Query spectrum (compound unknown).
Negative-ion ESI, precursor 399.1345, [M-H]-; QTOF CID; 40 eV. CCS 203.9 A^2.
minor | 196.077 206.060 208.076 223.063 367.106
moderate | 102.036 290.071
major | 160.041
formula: C24H20N2O4
smiles: COc1ccccc1C(NC(=O)c1ccc2c(c1)C(=O)N(C)C2=O)c1ccccc1
